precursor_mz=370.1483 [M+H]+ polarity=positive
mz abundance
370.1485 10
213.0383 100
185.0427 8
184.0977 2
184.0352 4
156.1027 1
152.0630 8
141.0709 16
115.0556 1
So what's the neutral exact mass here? 369.1399. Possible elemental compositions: C21H23NO3S (+3.1 ppm), C10H24Cl2F3N7 (-3.3 ppm), C19H20FN5S (-3.6 ppm), C12H20N9O3P (-4.5 ppm), C16H24ClN5OS (+5.5 ppm); 80 CHNOPSFCl formulas within 10 ppm. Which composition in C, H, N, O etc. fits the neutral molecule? C21H23NO3S. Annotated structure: CCOC(=O)C1CCCN(C(=O)c2cc3c(s2)-c2ccccc2CC3)C1. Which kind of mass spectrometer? Bruker timsTOF Pro 2. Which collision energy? stepped 20/40/60 eV.
